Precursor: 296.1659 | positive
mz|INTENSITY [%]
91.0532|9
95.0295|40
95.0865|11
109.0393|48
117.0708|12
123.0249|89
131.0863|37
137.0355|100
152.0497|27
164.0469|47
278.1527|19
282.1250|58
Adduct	[M+H]+
Formula	C16H22FNO3
Smiles	CC(C)(CNC(=O)c1cccc(F)c1)C1(O)CCOCC1
Name	3-fluoro-N-[2-(4-hydroxyoxan-4-yl)-2-methylpropyl]benzamide
Instrument	Bruker timsTOF Pro 2
Collision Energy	stepped 20/40/60 eV
Ccs	167.9
